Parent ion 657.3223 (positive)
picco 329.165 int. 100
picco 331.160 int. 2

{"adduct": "[2M+H]+", "neutral_mass": "328.1569", "formula": "C14H24N4O3S", "instrument": "Bruker timsTOF Pro 2", "collision_energy": "20 eV", "ccs": "252.5"}
